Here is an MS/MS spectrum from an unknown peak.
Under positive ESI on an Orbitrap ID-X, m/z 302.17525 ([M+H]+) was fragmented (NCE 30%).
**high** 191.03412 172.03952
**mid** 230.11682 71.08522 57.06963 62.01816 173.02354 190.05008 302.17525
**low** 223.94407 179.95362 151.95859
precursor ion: C18H24NO3+
formula: C18H23NO3
groups: amide, benzene ring
smiles: CCCCC(CC)CNC(=O)c1cc2ccccc2c(=O)o1
